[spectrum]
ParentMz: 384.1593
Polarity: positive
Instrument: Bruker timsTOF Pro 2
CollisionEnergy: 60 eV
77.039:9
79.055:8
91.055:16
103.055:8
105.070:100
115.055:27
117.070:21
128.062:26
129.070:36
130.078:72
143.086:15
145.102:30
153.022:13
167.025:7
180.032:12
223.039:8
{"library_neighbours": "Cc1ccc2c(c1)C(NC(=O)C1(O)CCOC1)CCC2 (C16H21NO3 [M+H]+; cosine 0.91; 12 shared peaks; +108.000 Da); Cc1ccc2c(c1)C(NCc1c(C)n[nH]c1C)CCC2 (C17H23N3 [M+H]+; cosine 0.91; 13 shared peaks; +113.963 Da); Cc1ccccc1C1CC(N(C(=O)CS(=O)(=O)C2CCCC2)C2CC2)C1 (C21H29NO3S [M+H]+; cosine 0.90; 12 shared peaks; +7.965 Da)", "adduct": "[M+H]+", "formula": "C20H22ClN5O", "precursor_ion": "C20H23ClN5O+", "fragments": "145.102 C11H13+; 130.078 C10H10+; 129.070 C10H9+; 115.055 C9H7+; 105.070 C8H9+", "diagnostic_ions": "91.055 = benzyl/tropylium, 77.039 = phenyl", "rdbe": "12", "smiles": "c1cc(C)ccc1CC1CN(C(=O)NCCc2cnc3c(Cl)cnn3c2)C1", "name": "N-(2-{3-chloropyrazolo[1,5-a]pyrimidin-6-yl}ethyl)-3-[(4-methylphenyl)methyl]azetidine-1-carboxamide"}
